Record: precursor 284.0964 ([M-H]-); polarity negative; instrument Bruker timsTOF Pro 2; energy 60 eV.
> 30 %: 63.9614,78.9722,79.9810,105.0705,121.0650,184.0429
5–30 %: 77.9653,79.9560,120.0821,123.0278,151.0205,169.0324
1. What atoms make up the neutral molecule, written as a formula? C13H19NO4S
2. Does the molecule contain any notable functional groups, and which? alcohol; sulfonamide; benzene ring
3. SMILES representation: Cc1ccc(S(=O)(=O)NC2(CO)CCOC2)c(C)c1
